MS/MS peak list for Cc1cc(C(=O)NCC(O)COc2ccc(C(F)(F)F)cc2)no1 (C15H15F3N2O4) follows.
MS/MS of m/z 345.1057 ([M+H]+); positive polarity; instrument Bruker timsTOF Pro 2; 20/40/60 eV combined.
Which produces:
tall [above 30% of base peak]: 110.024 [C5H4NO2+], 133.045, 183.077, 201.053 [C10H8F3O+]. medium [5-30%]: 96.044, 127.036, 127.051, 139.051 [C6H7N2O2+], 145.026 [C7H4F3+], 153.052, 165.067, 173.058 [C9H8F3+], 175.037 [C8H6F3O+], 181.046 [C10H7F2O+], 327.095 [C15H14F3N2O3+], 345.106 [C15H16F3N2O4+].
CCS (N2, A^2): 180.0
